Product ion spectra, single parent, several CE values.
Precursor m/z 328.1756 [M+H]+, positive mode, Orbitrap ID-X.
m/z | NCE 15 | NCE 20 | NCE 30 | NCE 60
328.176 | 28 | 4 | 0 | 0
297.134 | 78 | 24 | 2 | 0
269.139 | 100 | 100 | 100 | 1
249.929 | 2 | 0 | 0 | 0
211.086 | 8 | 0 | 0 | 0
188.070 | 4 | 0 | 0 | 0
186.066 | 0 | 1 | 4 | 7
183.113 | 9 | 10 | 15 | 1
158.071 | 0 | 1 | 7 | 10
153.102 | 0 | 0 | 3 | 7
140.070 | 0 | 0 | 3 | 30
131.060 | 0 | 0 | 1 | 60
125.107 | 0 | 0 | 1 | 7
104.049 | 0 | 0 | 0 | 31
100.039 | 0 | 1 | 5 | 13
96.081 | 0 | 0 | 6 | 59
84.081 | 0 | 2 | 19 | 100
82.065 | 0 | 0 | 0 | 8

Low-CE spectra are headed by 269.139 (C15H17N4O+); high-CE spectra are headed by 84.081 (C5H10N+).
fragments: 297.134 C16H17N4O2+, 269.139 C15H17N4O+, 183.113 C9H15N2O2+, 140.070 C7H10NO2+, 104.049 C7H6N+, 96.081 C6H10N+, 84.081 C5H10N+
formula: C17H21N5O2
smiles: CNC(=O)C1CCCCN1C(=O)Cn1cnc(-c2ccccc2)n1
